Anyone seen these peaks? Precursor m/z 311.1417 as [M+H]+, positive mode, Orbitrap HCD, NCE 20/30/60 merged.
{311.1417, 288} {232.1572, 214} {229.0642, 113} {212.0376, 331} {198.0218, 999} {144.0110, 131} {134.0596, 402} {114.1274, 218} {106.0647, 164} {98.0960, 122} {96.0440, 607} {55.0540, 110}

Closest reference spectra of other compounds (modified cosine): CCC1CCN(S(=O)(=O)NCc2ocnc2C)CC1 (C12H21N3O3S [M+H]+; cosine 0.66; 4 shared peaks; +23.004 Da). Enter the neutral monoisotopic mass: 310.1351. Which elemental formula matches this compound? C15H22N2O3S. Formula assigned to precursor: C15H23N2O3S+. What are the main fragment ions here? 229.0642 C9H13N2O3S+, 212.0376 C9H10NO3S+, 198.0218 C8H8NO3S+, 144.0110 C5H6NO2S+, 114.1274 C7H16N+, 106.0647 C7H8N+, 98.0960 C6H12N+, 96.0440 C5H6NO+. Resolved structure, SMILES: CC(C(=O)N(C)C1CCCCC1)S(=O)(=O)c1ccccn1.
